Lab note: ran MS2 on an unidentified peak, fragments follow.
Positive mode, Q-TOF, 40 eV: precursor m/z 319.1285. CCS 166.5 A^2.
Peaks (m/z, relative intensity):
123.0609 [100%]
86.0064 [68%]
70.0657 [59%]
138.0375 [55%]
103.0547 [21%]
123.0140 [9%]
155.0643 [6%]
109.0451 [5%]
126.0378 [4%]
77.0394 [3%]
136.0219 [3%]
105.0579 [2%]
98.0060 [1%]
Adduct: [M+H]+
Formula: C17H19FN2OS
Smiles: CC(CC(=O)N1CCCC1c1nccs1)c1ccc(F)cc1
